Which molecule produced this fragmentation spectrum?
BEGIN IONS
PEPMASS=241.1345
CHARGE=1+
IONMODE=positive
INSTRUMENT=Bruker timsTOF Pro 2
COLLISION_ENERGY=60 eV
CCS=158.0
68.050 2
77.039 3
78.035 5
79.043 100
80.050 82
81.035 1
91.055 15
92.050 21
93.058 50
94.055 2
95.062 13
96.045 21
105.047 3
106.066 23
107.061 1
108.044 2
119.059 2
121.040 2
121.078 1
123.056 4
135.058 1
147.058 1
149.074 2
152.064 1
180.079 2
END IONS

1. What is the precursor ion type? [M+H]+
2. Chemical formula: C15H16N2O
3. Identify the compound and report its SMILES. O=C(NCCCc1ccccc1)c1ccncc1
